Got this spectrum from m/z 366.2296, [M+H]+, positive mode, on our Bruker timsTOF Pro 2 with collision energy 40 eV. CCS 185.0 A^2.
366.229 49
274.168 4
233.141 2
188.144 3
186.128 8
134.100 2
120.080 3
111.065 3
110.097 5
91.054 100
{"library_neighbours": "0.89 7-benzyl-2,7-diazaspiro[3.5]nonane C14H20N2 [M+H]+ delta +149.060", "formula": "C21H27N5O", "fragments": "274.168 C14H20N5O+; 186.128 C13H16N+; 120.080 C8H10N+; 110.097 C7H12N+; 91.054 C7H7+", "diagnostic_ions": "91.054 = benzyl/tropylium", "rdbe": "11", "smiles": "C1C(C(=O)N2CCC3(CCN(Cc4ccccc4)C3)C2)CCc2nncn21", "name": "2-benzyl-7-{5H,6H,7H,8H-[1,2,4]triazolo[4,3-a]pyridine-6-carbonyl}-2,7-diazaspiro[4.4]nonane"}
